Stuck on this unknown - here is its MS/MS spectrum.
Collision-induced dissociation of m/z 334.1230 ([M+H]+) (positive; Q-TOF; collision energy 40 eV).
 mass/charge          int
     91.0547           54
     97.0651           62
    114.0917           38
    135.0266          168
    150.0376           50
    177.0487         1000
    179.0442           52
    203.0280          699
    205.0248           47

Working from [M+H]+: M = 334.1230 - 1.0073 = 333.1157 Da.
Considering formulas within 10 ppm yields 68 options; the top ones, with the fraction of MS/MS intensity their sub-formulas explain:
C11H22F2NO6P +1.3 ppm, 85%
C16H19N3O3S +3.0 ppm, 95%
C15H21ClFNO4 +4.2 ppm, 85%
With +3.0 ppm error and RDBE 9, C16H19N3O3S fits the fragments better than the alternatives.
Peak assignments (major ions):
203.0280 C10H7N2OS+, loss of C6H13NO2
177.0487 C9H9N2S+, loss of C7H11NO3
114.0917 C6H12NO+, loss of C10H8N2O2S
97.0651 C6H9O+, loss of C10H11N3O2S
Observed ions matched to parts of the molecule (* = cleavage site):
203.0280 *C(=O)Nc1ncc(-c2ccccc2)s1
177.0487 *Nc1ncc(-c2ccccc2)s1
114.0917 *NCC1(*)CCOCC1
97.0651 *CC1(*)CCOCC1
Identified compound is 1-[(4-hydroxyoxan-4-yl)methyl]-3-(5-phenyl-1,3-thiazol-2-yl)urea; C16H19N3O3S; c1(NC(=O)NCC2(O)CCOCC2)ncc(-c2ccccc2)s1
Heads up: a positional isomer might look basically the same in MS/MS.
